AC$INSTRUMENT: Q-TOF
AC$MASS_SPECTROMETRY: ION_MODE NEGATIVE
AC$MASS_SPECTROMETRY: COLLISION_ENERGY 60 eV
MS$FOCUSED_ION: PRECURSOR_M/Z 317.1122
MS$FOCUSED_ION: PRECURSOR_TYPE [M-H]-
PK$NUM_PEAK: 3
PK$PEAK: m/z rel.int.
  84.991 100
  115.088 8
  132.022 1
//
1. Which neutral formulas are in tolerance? C14H17F3N2O3 (+1.1 ppm), C9H15FN8O4 (-1.7 ppm), C16H18N2O5 (-6.6 ppm), C17H22N2S2 (-9.3 ppm); 56 CHNOPSFCl formulas within 10 ppm
2. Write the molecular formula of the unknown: C14H17F3N2O3
3. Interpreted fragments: 115.088 C5H11N2O-, 84.991 CF3O-
4. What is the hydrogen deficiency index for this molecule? 6
5. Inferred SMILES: CC(C)NC(=O)CNC(=O)Cc1ccc(OC(F)(F)F)cc1
